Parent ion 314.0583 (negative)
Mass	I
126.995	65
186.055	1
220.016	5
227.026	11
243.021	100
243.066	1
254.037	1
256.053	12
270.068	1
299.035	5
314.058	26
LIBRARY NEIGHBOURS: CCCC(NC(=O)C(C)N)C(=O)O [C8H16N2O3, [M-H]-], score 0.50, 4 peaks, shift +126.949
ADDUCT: [M-H]-
CANDIDATE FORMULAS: C11H9N9OS (+1.6 ppm), C17H14ClNO3 (-2.0 ppm), C16H6FN7 (-4.1 ppm), C16H11F2N3S (+4.4 ppm); 35 CHNOPSFCl formulas within 5 ppm
FORMULA: C17H14ClNO3
FRAGMENTS: 299.035 C16H10ClNO3-; 256.053 C15H11ClNO-; 243.021 C14H8ClO2-; 227.026 C14H8ClO-; 126.995 C6H4ClO-
NEUTRAL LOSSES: CH3 (a methyl radical) to 299.035
SMILES: CN1CC(O)=C(c2ccccc2Oc2ccc(Cl)cc2)C1=O
INSTRUMENT: Orbitrap ID-X
COLLISION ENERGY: NCE 30%
